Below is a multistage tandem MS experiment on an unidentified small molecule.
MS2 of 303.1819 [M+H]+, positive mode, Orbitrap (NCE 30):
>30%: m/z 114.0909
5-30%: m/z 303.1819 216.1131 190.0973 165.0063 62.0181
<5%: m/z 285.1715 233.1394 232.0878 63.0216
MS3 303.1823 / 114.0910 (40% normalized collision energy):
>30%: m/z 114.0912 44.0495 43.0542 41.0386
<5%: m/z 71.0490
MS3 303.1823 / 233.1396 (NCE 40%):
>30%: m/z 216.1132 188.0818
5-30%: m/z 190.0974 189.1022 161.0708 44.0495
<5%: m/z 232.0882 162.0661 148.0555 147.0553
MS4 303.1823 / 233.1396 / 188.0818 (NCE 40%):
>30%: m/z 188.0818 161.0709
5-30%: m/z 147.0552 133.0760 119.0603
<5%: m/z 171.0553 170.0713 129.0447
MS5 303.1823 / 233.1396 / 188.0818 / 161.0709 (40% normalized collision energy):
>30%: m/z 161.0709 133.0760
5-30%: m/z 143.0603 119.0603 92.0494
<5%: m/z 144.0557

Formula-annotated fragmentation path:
C16H23N4O2+, minus C10H11N3O gives C6H12NO+
C16H23N4O2+, minus C4H6O gives C12H17N4O+, minus C2H7N gives C10H10N3O+, minus CHN gives C9H9N2O+
Question: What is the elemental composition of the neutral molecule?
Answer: C16H22N4O2
Question: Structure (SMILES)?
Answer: CCn1c(=O)c(NCCNC(=O)C(C)C)nc2ccccc21
